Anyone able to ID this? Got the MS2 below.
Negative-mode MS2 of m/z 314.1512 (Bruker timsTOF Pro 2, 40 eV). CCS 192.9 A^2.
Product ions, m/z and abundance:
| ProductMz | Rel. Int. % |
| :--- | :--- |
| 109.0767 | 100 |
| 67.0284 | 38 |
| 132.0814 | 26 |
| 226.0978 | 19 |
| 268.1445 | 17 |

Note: [M+HCOO]- assumed; M = 314.1512 - 44.9982 = 269.1530 Da.
We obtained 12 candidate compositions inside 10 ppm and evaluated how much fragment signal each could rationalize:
C16H19N3O +0.7 ppm, 100%
C13H20FN3O2 -3.6 ppm, 90%
C9H16FN9 +6.4 ppm, 100%
Explained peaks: C16H19N3O ties C9H16FN9. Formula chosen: C16H19N3O (+0.7 ppm, RDBE 9).
Diagnostic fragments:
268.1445 C16H18N3O-, loss of formic acid from the adduct (CH2O2)
226.0978 C13H12N3O-, loss of C4H8O2
132.0814 C9H10N-, loss of C8H10N2O3
109.0767 C6H9N2-, loss of C11H11NO3
67.0284 C3H3N2-, loss of C14H17NO3
Structural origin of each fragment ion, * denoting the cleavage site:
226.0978 *n1cc(C(=O)Nc2ccc3c(c2)CCC3)cn1
132.0814 *Nc1ccc2c(c1)CCC2
109.0767 *c1cnn(C(C)C)c1
67.0284 *c1cnn(*)c1
Output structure CC(C)n1cc(C(=O)Nc2ccc3c(c2)CCC3)cn1, formula C16H19N3O.
